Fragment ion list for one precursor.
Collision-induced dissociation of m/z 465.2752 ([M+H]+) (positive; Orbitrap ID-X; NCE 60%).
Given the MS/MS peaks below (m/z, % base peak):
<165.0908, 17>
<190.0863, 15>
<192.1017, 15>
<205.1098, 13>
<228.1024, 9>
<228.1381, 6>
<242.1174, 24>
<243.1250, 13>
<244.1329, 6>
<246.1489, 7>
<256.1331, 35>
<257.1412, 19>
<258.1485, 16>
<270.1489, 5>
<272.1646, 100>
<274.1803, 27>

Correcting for [M+H]+, the parent compound comes out at 465.2752 - 1.0073 = 464.2679 Da.
My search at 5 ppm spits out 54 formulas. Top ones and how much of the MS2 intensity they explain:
C21H36N8O2S -0.6 ppm, 100%
C28H36N2O4 +0.9 ppm, 100%
C25H37FN2O5 -1.6 ppm, 100%
C23H37ClN6O2 +2.7 ppm, 100%
C22H37N6O3P +3.1 ppm, 100%
Equal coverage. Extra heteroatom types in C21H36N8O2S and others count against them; C28H36N2O4 stands (+0.9 ppm, RDBE 12).
Key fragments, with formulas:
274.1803 C17H24NO2+, loss of C11H13NO2
272.1646 C17H22NO2+, loss of C11H15NO2
257.1412 C16H19NO2+, loss of C12H18NO2
256.1331 C16H18NO2+, loss of C12H19NO2
242.1174 C15H16NO2+, loss of C13H21NO2
Give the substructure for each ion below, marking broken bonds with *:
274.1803 *C1CC2c3cc(OC)c(OC)cc3CCN2CC1CC
272.1646 *C1CC2c3cc(OC)c(OC)cc3CCN2CC1CC
We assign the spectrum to Psychotrine, formula C28H36N2O4, SMILES O(C)c1cc2c(cc1OC)CCN1CC(CC)C(CC3=NCCc4cc(O)c(OC)cc43)CC21.
Superclass/class: Alkaloids and derivatives > Emetine alkaloids
